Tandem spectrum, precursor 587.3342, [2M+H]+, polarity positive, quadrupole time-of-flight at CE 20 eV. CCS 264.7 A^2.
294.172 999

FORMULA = C17H19N5
FRAGMENTS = 294.172 C17H20N5+
